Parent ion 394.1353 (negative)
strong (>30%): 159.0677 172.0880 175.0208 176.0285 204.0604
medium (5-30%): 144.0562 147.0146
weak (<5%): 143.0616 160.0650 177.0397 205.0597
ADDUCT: [M-H]-
NEUTRAL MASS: 395.1416
FORMULA: C20H21N5O2S
FRAGMENTS: 204.0604 C10H10N3S-; 176.0285 C8H6N3S-; 172.0880 C10H10N3-
SMILES: c1(SCC(=O)NC(=O)NCc2ccccc2)nnc(-c2ccccc2)n1CC
NAME: 1-benzyl-3-{2-[(4-ethyl-5-phenyl-4H-1,2,4-triazol-3-yl)sulfanyl]acetyl}urea
INSTRUMENT: Bruker timsTOF Pro 2
COLLISION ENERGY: 60 eV
CCS: 194.6
